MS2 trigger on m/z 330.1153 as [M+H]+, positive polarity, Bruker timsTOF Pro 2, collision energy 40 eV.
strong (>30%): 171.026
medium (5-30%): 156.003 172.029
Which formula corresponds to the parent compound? C15H17F2NO5. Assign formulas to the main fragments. 171.026 C8H5F2O2+, 156.003 C7H2F2O2+. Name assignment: 1-(3,6-difluoro-2-methoxybenzoyl)-3-(methoxymethyl)pyrrolidine-3-carboxylic acid. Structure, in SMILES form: COCC1(C(=O)O)CCN(C(=O)c2c(F)ccc(F)c2OC)C1.
